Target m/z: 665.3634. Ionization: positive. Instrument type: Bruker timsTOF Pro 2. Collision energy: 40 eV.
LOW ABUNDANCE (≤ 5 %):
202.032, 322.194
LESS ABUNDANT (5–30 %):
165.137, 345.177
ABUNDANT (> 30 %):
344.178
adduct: [2M+Na]+
formula: C17H27N3OS
fragments: 165.137 C8H18N2Na+
smiles: CCN(C)CC1CCN(C(=O)NCc2ccc(SC)cc2)C1
